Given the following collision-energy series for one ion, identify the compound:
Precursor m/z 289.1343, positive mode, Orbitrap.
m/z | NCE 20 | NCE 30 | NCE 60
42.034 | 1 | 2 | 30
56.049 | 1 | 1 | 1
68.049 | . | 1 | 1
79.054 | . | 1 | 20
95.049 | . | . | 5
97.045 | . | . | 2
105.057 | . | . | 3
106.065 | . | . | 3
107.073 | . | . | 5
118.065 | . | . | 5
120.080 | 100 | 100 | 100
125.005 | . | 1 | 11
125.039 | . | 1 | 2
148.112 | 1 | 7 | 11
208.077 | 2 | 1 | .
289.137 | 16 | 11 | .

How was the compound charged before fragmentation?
[M+H-H2O]+
Top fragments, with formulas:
120.080 C8H10N+, 79.054 C6H7+, 42.034 C2H4N+
Q: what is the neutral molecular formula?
C16H19FN2O3
Compound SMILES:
Cn1cccc1C(O)CCNC(=O)COc1ccccc1F
